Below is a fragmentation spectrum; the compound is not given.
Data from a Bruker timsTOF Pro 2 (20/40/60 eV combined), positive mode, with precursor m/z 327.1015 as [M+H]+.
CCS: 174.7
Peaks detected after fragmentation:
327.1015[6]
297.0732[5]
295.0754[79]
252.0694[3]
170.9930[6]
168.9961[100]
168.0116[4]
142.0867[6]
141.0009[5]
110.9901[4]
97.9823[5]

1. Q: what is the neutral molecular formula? C14H18N2O5S
2. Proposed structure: COC(=O)c1ccc(C(=O)NC2CCCN(C(=O)OC)C2)s1
